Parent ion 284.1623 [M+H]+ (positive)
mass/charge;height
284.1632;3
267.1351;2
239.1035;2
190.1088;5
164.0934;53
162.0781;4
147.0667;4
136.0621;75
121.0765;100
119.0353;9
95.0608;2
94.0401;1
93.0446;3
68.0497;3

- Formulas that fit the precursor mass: C14H17N7 (+1.7 ppm), C11H18FN7O (-2.3 ppm), C10H25N3O4S (-5.5 ppm), C8H19F2N7O2 (-6.4 ppm); 18 CHNOPSFCl formulas within 10 ppm
- Identify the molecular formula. C14H17N7
- Indicative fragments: 136.0621 = protonated adenine
- What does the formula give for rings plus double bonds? 10
- Translate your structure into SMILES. CCn1cnc2c(NC(C)c3nccc(C)n3)ncnc21
- Instrument: Bruker timsTOF Pro 2
- Which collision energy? 40 eV
- CCS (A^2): 166.2
